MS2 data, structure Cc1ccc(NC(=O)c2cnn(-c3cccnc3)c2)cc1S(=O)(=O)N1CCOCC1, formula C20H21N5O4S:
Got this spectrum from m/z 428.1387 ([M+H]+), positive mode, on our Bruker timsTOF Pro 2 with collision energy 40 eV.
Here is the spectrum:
[86.0611,0.13]
[132.0451,0.03]
[172.0514,0.54]
[210.1031,0.02]
[232.0883,0.03]
[250.1008,0.07]
[257.0829,0.09]
[260.0818,0.04]
[262.0850,0.03]
[275.0932,1.00]
[277.1088,0.68]
[343.0872,0.03]
[428.1423,0.03]
CCS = 198.9
